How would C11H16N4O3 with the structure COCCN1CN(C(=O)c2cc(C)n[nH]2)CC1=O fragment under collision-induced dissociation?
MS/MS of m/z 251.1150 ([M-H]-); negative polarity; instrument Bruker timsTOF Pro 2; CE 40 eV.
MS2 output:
ProductMz	65.015	80.038	81.046	106.042	108.033	123.056	135.043	150.067
Intensity	8	3	29	5	100	4	29	18
ion	C3HN2-	-	C4H5N2-	C5H4N3-	C5H4N2O-	C6H7N2O-	-	C7H8N3O-
